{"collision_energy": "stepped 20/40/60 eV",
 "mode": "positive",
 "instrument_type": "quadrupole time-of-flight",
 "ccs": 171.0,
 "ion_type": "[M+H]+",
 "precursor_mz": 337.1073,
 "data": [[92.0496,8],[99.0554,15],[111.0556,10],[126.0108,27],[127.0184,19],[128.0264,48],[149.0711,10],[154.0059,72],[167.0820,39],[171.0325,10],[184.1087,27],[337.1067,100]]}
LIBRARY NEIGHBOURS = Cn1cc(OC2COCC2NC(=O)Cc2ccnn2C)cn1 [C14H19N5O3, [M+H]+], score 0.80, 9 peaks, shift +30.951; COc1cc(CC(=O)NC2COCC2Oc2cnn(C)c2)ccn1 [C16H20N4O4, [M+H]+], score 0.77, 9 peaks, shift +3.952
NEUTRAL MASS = 336.0989
FORMULA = C15H17ClN4O3
FRAGMENTS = 184.1087 C8H14N3O2+; 167.0820 C8H11N2O2+; 154.0059 C7H5ClNO+; 128.0264 C6H7ClN+; 126.0108 C6H5ClN+
SMILES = Cn1cc(OC2COCC2NC(=O)Cc2ccncc2Cl)cn1
